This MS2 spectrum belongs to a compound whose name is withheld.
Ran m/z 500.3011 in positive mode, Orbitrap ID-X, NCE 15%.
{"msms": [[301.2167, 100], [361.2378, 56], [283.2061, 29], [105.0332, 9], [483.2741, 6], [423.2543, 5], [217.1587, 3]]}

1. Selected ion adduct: [M+NH4]+
2. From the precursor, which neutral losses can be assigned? H3N (ammonia from the adduct) to 483.2741
3. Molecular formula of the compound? C29H38O6
4. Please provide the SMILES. C(C)(=O)OC1C(OC(=O)c2ccccc2)C2C(C)(C)CC(=O)CC2(C)C23CCC(C)(C2)C(O)CC13
